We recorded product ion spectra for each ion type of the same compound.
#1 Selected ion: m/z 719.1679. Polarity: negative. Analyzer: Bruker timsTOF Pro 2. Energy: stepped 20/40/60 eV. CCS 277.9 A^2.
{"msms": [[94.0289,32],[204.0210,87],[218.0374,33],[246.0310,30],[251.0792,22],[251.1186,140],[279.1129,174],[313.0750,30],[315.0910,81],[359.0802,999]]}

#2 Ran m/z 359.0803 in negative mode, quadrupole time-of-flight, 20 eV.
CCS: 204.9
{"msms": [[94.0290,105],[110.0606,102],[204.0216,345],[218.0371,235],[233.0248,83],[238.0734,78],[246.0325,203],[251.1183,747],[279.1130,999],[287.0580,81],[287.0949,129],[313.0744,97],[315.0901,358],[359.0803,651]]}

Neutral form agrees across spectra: 360.0876 from 719.1679 as [2M-H]-; 360.0876 from 359.0803 as [M-H]-.
Q: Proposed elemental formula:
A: C18H17ClN2O4
Q: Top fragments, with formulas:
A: from the [M-H]- precursor, 315.0901 C17H16ClN2O2-; 279.1130 C17H15N2O2-; 251.1183 C16H15N2O-; 218.0371 C12H9ClNO-; 204.0216 C11H7ClNO-
Q: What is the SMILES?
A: c1(Oc2ccncc2)ccc(C(=O)N(C2CC2)C(C)C(=O)O)cc1Cl
